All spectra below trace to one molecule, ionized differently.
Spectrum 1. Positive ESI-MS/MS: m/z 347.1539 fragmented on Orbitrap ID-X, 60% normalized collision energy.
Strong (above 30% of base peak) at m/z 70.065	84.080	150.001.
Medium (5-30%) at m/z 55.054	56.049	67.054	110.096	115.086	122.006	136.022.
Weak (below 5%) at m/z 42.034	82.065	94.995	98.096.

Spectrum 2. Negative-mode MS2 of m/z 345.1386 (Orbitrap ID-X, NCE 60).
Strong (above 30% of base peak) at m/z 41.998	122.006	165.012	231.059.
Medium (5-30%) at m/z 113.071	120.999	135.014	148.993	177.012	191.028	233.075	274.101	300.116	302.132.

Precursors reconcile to 346.1466 from 347.1539 as [M+H]+, 346.1459 from 345.1386 as [M-H]-.
Formula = C17H22N4O2S
Fragments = from the [M-H]- precursor, 231.059 C12H11N2OS-, 177.012 C8H5N2OS-, 165.012 C7H5N2OS-, 122.006 C6H4NS-, 41.998 CNO-
Smiles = NC(=O)C1CCCN1C1CCN(C(=O)c2cc3ccsc3[nH]2)CC1
